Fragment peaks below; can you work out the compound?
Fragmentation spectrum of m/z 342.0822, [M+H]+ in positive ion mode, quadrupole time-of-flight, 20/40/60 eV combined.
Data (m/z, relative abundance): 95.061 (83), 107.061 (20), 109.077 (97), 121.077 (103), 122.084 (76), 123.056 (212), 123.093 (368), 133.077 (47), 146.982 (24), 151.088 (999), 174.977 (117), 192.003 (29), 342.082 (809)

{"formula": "C15H14ClF2N3O2", "smiles": "Cc1c[nH]c(C2(NC(=O)c3cc(F)c(Cl)cc3F)CCOC2)n1", "name": "4-chloro-2,5-difluoro-N-[3-(4-methyl-1H-imidazol-2-yl)oxolan-3-yl]benzamide"}
